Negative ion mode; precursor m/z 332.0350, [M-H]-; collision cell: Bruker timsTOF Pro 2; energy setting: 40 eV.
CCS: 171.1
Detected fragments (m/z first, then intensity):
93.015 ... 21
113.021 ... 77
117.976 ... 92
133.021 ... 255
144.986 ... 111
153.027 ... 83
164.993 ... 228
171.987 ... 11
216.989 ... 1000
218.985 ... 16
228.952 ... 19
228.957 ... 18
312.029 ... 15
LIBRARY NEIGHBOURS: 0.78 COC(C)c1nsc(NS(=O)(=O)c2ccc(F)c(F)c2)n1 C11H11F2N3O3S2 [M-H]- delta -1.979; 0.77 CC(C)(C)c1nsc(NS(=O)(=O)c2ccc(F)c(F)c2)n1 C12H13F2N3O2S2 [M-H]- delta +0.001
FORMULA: C12H13F2N3O2S2
FRAGMENTS: 113.021 C6H3F2-
SMILES: CC(C)(C)c1nnc(NS(=O)(=O)c2c(F)cccc2F)s1
